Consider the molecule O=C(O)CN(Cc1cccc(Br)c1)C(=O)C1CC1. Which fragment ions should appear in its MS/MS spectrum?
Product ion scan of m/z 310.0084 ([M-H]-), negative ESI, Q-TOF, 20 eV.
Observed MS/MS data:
(78.9195,64) (168.9656,56) (223.9706,6) (266.0201,3) (310.0095,100)
Collision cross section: 168.7
